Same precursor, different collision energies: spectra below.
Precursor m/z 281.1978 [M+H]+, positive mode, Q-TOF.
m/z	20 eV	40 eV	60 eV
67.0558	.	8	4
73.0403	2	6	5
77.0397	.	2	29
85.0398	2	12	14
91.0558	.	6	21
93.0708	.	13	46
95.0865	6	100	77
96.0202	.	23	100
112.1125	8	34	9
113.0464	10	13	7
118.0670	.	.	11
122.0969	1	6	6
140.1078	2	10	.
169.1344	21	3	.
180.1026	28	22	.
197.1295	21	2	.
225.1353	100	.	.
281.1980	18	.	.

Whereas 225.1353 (C10H17N4O2+) is the most intense fragment under gentle conditions, 96.0202 (C3H2N3O+) prevails under harsh ones.
FRAGMENTS	225.1353 C10H17N4O2+; 140.1078 C8H14NO+; 118.0670 C8H8N+; 113.0464 C3H5N4O+; 112.1125 C7H14N+; 96.0202 C3H2N3O+; 95.0865 C7H11+; 93.0708 C7H9+
FORMULA	C14H24N4O2
SMILES	CC(C)(C)n1cc(C(=O)NC(CO)C2CCCC2)nn1
NAME	1-tert-butyl-N-(1-cyclopentyl-2-hydroxyethyl)-1H-1,2,3-triazole-4-carboxamide
